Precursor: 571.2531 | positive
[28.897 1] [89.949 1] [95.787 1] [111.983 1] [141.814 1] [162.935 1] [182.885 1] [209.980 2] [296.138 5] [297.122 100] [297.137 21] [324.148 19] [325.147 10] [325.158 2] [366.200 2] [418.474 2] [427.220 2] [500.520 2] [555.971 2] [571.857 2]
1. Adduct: [2M+Na]+
2. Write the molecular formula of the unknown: C15H18N2O3
3. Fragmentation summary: 297.122 C15H18N2NaO3+
4. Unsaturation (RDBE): 8
5. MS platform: Bruker timsTOF Pro 2
6. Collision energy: 40 eV
7. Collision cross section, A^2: 256.3
